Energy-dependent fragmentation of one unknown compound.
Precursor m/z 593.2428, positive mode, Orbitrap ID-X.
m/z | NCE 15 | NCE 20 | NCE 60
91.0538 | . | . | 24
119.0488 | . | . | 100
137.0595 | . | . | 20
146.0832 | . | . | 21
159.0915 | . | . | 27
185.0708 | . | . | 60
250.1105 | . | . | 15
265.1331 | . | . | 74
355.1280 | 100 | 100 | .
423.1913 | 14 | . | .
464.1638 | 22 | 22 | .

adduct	[M+NH4]+
fragments	464.1638 C25H26N3O4S+; 185.0708 C11H9N2O+; 159.0915 C10H11N2+; 146.0832 C9H10N2+; 137.0595 C8H9O2+; 119.0488 C8H7O+; 91.0538 C7H7+
formula	C31H33N3O6S
class	Benzenoids > Benzene and substituted derivatives > Benzenesulfonamides
smiles	COc1cc(C(=O)NS(=O)(=O)c2ccccc2C)ccc1Cc1cn(C)c2ccc(NC(=O)OC3CCCC3)cc12
name	zafirlukast
